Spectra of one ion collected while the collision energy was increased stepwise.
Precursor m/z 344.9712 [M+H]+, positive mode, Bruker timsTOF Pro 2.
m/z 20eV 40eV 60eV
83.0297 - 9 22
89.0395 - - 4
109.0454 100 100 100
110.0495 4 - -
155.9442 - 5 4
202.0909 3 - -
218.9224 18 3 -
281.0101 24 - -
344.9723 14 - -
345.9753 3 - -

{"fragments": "218.9224 C5H4BrN2OS+; 109.0454 C7H6F+", "formula": "C12H10BrFN2O2S", "smiles": "O=S(=O)(Cc1cccc(F)c1)Nc1ccc(Br)cn1"}
